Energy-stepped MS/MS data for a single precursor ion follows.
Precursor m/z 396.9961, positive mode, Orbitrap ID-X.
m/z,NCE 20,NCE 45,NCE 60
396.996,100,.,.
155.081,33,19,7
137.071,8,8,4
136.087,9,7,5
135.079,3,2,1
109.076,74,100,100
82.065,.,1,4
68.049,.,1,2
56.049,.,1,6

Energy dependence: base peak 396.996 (C14H14BrN4O3S+) at low CE -> 109.076 (C6H9N2+) at high CE.
{"adduct": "[M+H]+", "formula": "C14H13BrN4O3S", "smiles": "Cc1c(CC(=O)NS(=O)(=O)c2cc(Br)cc(C#N)c2)cnn1C"}
